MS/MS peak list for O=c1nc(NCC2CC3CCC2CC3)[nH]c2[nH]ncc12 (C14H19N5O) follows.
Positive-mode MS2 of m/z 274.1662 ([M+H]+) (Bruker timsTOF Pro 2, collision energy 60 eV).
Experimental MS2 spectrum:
+++ (above 30% of base peak): 81.0708; 135.0306. ++ (5-30%): 67.0553; 77.0396; 79.0299; 79.0551; 152.0574. + (below 5%): 110.0352.
